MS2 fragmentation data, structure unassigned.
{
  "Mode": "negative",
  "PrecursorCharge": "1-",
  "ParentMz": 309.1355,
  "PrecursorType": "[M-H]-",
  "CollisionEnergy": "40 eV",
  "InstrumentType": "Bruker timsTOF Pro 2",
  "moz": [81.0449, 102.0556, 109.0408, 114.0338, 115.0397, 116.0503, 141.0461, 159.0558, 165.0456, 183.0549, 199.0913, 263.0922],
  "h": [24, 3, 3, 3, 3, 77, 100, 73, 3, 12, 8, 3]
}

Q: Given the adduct [M-H]-, what is the neutral mass? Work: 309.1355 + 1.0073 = 310.1428 Da.
Of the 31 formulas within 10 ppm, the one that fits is C17H18N4O2 (-0.6 ppm, RDBE 11).
My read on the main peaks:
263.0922 C15H11N4O-, loss of C2H6O
183.0549 C11H7N2O-, loss of C6H10N2O
165.0456 C11H5N2-, loss of C6H12N2O2
159.0558 C9H7N2O-, loss of C8H10N2O
141.0461 C9H5N2-, loss of C8H12N2O2
116.0503 C8H6N-, loss of C9H11N3O2
114.0338 C8H4N-, loss of C9H13N3O2
109.0408 C5H5N2O-, loss of C12H12N2O
81.0449 C4H5N2-, loss of C13H12N2O2
Fragment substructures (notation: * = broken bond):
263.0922 *C(NC(=O)c1cccc2cc[nH]c12)C(*)c1nccn1C
183.0549 *CC(*)NC(=O)c1cccc2cc[nH]c12
159.0558 *NC(=O)c1cccc2cc[nH]c12
116.0503 *c1cccc2cc[nH]c12
Identified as C1COC(c2nccn2C)C1NC(=O)c1cccc2cc[nH]c12 (molecular formula C17H18N4O2).
